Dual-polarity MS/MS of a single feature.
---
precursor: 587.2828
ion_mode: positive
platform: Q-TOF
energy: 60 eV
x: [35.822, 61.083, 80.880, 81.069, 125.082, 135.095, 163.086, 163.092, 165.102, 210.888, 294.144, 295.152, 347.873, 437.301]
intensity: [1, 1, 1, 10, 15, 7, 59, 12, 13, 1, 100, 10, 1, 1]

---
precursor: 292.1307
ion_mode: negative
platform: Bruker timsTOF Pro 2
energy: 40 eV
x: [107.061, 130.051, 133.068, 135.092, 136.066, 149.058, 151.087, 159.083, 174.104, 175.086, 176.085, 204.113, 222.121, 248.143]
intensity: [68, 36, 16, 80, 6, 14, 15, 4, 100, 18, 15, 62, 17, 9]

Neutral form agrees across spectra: 293.1378 from 587.2828 as [2M+H]+, 293.1380 from 292.1307 as [M-H]-.
- Formula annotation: C14H19N3O4
- Formula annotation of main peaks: from the [2M+H]+ precursor, 294.144 C14H20N3O4+, 165.102 C9H13N2O+, 163.086 C9H11N2O+
- SMILES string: Cc1ncc(C(=O)N2CCOC(C(=O)O)C2)c(C(C)C)n1
